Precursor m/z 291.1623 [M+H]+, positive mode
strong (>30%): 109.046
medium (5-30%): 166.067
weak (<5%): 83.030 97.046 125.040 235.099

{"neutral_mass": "290.1543", "formula": "C15H19FN4O", "rdbe": "8", "name": "N-tert-butyl-N-[(4-fluorophenyl)methyl]-2-(1H-1,2,3-triazol-1-yl)acetamide", "smiles": "CC(C)(C)N(Cc1ccc(F)cc1)C(=O)Cn1ccnn1", "instrument": "Bruker timsTOF Pro 2", "collision_energy": "40 eV", "ccs": "172.9"}
